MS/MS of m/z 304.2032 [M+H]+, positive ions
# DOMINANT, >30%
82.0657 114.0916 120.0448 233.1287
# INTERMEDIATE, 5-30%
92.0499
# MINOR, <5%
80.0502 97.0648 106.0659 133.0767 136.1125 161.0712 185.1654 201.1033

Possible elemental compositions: C17H25N3O2 (+4.1 ppm), C14H29N3O2S (-7.0 ppm), C14H26F5N (-8.6 ppm), C22H25N (-9.2 ppm); 12 CHNOPSFCl formulas within 10 ppm. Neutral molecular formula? C17H25N3O2. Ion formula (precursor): C17H26N3O2+. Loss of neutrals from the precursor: C4H9N (pyrrolidine) to 233.1287. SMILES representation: COC1CC(CN2CCCC2)N(C(=O)Cc2cccnc2)C1. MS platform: Bruker timsTOF Pro 2. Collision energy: 40 eV.
